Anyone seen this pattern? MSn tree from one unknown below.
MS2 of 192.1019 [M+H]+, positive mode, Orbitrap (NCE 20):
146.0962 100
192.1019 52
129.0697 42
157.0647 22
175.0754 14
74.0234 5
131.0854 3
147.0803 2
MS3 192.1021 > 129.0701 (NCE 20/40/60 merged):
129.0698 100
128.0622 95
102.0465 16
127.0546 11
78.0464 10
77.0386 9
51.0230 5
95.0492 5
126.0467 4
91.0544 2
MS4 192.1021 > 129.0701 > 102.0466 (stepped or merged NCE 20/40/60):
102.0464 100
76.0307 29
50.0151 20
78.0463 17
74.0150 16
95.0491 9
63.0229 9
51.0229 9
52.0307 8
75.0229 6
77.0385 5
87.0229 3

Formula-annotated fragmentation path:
C11H14NO2+ -(CH5NO2)-> C10H9+ -(C2H3)-> C8H6+
{"formula": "C11H13NO2", "smiles": "O=C(O)C1CCC(c2ccccc2)N1"}
